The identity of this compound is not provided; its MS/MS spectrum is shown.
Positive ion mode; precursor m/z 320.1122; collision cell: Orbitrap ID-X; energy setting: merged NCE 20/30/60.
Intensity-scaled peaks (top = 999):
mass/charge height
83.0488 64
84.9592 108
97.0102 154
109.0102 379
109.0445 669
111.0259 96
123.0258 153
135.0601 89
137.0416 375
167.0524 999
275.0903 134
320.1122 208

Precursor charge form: [M+H]+
Mass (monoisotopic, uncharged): 319.1042
Dominant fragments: 167.0524 C9H11OS+; 109.0445 C7H6F+; 109.0102 C6H5S+
From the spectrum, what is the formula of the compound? C17H18FNO2S
In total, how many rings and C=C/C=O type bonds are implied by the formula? 9
Notes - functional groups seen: amide, benzene ring, thiophene, aryl fluoride
Proposed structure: O=C(NCc1ccc(F)cc1)C1(c2cccs2)CCOCC1
